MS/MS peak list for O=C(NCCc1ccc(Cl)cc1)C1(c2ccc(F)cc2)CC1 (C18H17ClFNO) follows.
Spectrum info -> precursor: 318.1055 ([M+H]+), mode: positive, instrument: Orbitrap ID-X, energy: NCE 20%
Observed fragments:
++ [5-30%]: m/z 290.1108, 182.0367, 163.0553, 137.0760
+++ [30-100%]: m/z 318.1053, 139.0308, 135.0603
